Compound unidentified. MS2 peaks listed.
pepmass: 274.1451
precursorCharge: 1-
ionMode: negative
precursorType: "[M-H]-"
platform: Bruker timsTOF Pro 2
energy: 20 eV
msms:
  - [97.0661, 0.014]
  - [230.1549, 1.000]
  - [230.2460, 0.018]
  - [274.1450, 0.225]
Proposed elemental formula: C16H21NO3. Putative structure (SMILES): CC(C)CCC(=O)N1CCCc2c(C(=O)O)cccc21.
